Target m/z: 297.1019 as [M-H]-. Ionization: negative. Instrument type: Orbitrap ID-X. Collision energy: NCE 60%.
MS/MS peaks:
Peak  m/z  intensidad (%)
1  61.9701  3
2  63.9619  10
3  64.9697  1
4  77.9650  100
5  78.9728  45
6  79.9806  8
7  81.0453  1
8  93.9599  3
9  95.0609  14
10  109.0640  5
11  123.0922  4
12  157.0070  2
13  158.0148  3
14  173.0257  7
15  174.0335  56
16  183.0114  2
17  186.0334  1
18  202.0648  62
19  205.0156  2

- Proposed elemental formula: C12H18N4O3S
- What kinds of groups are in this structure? sulfonamide; pyrazole
- Enter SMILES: S(=O)(=O)(NCCc1cnoc1)c1c(C)nn(CC)c1C
